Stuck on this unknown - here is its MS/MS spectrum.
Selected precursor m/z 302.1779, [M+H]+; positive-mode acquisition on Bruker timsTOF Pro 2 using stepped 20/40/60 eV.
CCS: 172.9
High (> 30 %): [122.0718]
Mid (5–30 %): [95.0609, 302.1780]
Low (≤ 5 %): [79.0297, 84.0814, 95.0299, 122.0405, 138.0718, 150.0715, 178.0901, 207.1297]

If [M+H]+ is correct, the neutral compound is 302.1779 - 1.0073 = 301.1706 Da.
Considering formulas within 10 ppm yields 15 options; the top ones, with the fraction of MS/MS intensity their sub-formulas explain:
C16H20FN5 +1.2 ppm, 100%
C15H27NO3S -1.8 ppm, 10%
C13H21F2N5O -2.6 ppm, 100%
C15H25ClFN3 -4.9 ppm, 90%
C11H23N7OS +7.1 ppm, 88%
Result: C16H20FN5 (+1.2 ppm, RDBE 9). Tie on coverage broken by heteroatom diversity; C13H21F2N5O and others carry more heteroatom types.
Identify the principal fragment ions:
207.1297 C12H16FN2+, loss of C4H5N3
122.0718 C6H8N3+, loss of C10H13FN2
122.0405 C7H5FN+, loss of C9H16N4
95.0609 C5H7N2+, loss of C11H14FN3
79.0297 C4H3N2+, loss of C12H18FN3
Structural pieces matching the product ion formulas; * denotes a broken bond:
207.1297 *CCN1CCN(c2ccc(F)cc2)CC1
122.0718 *CCNc1cnccn1
95.0609 *CN1CCN(*)CC1
79.0297 *c1cnccn1
So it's c1cc(F)ccc1N1CCN(CCNc2cnccn2)CC1, which fits C16H20FN5.
